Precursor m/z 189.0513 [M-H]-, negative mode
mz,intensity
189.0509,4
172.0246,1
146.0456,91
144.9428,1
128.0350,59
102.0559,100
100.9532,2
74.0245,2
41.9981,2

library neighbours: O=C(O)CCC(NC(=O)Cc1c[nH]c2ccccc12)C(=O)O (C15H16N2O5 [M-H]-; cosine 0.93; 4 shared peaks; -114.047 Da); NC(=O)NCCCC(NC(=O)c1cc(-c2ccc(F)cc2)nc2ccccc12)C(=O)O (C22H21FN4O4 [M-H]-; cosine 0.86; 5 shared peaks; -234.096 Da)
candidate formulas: C9H15ClS (+1.5 ppm), C6H10N2O5 (-2.1 ppm), C12H8F2 (-4.4 ppm)
formula: C6H10N2O5
precursor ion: C6H9N2O5-
fragments: 146.0456 C5H8NO4-; 128.0350 C5H6NO3-; 102.0559 C4H8NO2-
neutral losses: CHNO (isocyanic acid) to 146.0456
name: Carglumic acid
smiles: NC(=O)NC(CCC(=O)O)C(=O)O
instrument: Orbitrap ID-X, MSn scans merged into one pseudo-MS2
collision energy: NCE 15/20/40/60 merged
